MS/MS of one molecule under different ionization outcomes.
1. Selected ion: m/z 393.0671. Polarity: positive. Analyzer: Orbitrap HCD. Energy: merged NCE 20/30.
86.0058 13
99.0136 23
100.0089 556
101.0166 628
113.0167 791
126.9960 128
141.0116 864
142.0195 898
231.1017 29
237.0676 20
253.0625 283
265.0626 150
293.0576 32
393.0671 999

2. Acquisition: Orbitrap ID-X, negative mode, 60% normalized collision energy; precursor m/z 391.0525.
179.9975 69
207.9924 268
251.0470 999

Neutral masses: 392.0598 from 393.0671 as [M+H]+; 392.0598 from 391.0525 as [M-H]-.
1. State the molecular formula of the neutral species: C18H17ClN2O4S
2. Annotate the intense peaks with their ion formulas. from the [M-H]- precursor, 207.9924 C10H5ClO3-; 179.9975 C9H5ClO2-
3. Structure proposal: c1(NC(=O)COc2cc3oc(=O)cc(CCCC)c3cc2Cl)nccs1
